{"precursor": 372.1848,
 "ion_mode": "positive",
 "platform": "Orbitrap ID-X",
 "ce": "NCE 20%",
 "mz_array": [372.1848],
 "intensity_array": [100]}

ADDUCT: [M+H]+
FORMULA: C19H25N5OS
PRECURSOR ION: C19H26N5OS+
